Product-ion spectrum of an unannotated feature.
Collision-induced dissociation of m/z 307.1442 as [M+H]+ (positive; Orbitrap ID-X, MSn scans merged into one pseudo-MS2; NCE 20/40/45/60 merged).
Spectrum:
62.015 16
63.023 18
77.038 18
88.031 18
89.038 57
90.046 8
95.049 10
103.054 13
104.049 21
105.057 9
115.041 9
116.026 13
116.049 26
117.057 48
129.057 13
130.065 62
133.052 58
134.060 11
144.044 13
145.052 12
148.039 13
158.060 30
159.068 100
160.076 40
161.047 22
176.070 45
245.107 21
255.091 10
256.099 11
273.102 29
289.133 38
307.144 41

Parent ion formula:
C19H19N2O2+
Peak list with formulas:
289.133 C19H17N2O+, 160.076 C10H10NO+, 159.068 C10H9NO+, 158.060 C10H8NO+, 133.052 C8H7NO+, 130.065 C9H8N+, 117.057 C8H7N+, 89.038 C7H5+
Losses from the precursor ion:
H2O (water) to 289.133
Based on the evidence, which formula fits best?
C19H18N2O2
What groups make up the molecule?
amide, methoxy, benzene ring, pyridine
Q: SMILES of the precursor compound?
CCc1ccccc1NC(=O)c1ccnc2ccc(OC)cc12
